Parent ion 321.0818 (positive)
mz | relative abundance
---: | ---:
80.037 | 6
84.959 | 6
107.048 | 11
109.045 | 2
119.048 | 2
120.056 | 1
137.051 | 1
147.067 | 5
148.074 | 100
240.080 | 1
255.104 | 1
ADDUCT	[M+H]+
FORMULA	C14H13FN4O2S
PRECURSOR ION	C14H14FN4O2S+
RDBE	10
SMILES	c1ccc(NS(=O)(=O)c2ccc(F)c(C)c2)c2nc(C)nn12
NAME	4-FLUORO-3-METHYL-N-{2-METHYL-[1,2,4]TRIAZOLO[1,5-A]PYRIDIN-8-YL}BENZENE-1-SULFONAMIDE
INSTRUMENT	Orbitrap ID-X
COLLISION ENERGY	NCE 60%
